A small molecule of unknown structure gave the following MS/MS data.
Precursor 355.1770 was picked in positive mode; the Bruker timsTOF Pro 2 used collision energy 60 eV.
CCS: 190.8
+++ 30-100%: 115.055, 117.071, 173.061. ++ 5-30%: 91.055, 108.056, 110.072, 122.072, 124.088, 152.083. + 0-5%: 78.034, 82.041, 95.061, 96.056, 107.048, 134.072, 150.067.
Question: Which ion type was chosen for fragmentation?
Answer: [M+H]+
Question: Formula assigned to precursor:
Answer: C19H23N4O3+
Question: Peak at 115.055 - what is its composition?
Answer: C9H7+
Question: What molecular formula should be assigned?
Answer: C19H22N4O3
Question: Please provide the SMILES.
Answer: c1c(C(=O)N(C)CC2OCCC2c2ncn[nH]2)oc2cc(C)c(C)cc12
